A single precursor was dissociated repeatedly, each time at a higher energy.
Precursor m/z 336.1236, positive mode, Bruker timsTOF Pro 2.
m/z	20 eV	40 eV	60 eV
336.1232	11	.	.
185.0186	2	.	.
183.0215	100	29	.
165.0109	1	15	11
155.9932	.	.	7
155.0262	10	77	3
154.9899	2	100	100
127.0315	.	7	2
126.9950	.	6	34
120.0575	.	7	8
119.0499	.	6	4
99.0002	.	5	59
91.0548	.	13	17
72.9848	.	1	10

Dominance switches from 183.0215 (C9H8ClO2+) to 154.9899 (C7H4ClO2+) across the collision energy range.
In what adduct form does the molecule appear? [M+H]+
Determine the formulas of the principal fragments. 183.0215 C9H8ClO2+; 165.0109 C9H6ClO+; 155.0262 C8H8ClO+; 154.9899 C7H4ClO2+; 126.9950 C6H4ClO+; 99.0002 C5H4Cl+; 91.0548 C7H7+
So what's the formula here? C15H18ClN5O2
Inferred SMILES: CCOc1cc(Cl)ccc1C(=O)N1CCCC(c2nn[nH]n2)C1
